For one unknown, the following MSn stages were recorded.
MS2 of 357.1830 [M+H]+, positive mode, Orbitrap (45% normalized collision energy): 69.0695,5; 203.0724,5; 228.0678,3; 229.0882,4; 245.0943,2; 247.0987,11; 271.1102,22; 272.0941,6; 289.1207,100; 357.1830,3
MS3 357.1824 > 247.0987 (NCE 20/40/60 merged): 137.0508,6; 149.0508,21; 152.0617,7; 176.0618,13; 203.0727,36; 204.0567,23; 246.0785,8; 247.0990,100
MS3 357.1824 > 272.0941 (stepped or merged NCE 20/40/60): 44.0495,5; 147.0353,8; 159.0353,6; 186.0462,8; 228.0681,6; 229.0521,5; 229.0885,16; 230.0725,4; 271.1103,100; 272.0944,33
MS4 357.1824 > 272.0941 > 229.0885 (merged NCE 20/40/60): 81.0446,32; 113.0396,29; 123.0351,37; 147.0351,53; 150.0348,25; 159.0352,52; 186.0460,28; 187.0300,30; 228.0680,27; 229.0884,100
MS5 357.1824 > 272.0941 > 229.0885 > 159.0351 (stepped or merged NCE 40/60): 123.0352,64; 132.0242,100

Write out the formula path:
C18H22FN6O+ -(C5H11N)-> C13H11FN5O+ -(CHNO)-> C12H10FN4+
Formula: C18H21FN6O
Smiles: c1nn(-c2ccc(F)cc2)c2nc(NC3CCCC3)nc(NCCO)c12
